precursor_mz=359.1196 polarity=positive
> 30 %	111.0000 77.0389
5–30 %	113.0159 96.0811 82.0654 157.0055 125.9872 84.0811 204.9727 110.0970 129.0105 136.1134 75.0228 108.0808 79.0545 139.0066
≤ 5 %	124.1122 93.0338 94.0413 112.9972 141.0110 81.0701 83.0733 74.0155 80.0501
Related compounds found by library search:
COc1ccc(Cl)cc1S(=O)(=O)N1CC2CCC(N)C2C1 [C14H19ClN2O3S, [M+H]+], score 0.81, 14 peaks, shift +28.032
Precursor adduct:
[M+H]+
Candidate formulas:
C16H21Cl2FN4 (-1.1 ppm), C16H23ClN2O3S (+1.5 ppm), C12H25Cl2N4O2P (+8.7 ppm); 104 CHNOPSFCl formulas within 10 ppm
Provide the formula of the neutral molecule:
C16H23ClN2O3S
Going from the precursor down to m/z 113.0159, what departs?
C10H18N2O3S
Detected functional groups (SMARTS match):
methoxy, secondary amine, sulfonamide, benzene ring, piperidine, pyrrolidine, aryl chloride
What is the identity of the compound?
1-(5-chloro-2-methoxybenzenesulfonyl)-2-(pyrrolidin-3-yl)piperidine
Tentative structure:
COc1ccc(Cl)cc1S(=O)(=O)N1CCCCC1C1CCNC1
Which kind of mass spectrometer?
Bruker timsTOF Pro 2
Energy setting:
60 eV
Collision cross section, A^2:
179.4
